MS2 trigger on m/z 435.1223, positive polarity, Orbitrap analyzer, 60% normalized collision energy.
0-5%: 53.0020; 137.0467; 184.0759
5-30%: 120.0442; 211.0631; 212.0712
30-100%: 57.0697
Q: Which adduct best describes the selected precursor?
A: [M+H]+
Q: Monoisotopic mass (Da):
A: 434.1148
Q: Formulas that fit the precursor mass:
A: C20H22N2O7S (+0.6 ppm), C11H22F4N2O11 (-2.2 ppm), C18H27O8PS (-3.2 ppm), C17H20ClN8O2P (+3.4 ppm); 134 CHNOPSFCl formulas within 5 ppm
Q: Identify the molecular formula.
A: C20H22N2O7S
Q: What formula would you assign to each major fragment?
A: 120.0442 C7H6NO+; 57.0697 C4H9+
Q: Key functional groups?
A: carboxylic acid; ester; amide; aniline nitrogen; sulfonamide; benzene ring
Q: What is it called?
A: Sivelestat
Q: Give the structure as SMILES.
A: O=C(O)CNC(=O)c1ccccc1NS(=O)(=O)c1ccc(OC(=O)C(C)(C)C)cc1
